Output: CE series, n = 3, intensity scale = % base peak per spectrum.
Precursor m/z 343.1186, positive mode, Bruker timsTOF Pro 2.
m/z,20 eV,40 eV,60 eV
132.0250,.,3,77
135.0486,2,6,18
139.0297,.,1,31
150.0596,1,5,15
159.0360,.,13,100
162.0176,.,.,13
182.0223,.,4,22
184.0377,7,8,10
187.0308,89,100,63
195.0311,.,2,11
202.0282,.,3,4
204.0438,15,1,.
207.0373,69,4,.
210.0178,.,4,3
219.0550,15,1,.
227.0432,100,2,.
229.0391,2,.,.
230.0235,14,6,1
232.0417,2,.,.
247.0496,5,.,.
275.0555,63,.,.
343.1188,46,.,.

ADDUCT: [M+H]+
FRAGMENTS: 275.0555 C10H7F4N4O+; 195.0311 C10H3N4O+
FORMULA: C15H14F4N4O
SMILES: O=C(NC1CCCC1)c1nnn(-c2ccccc2F)c1C(F)(F)F
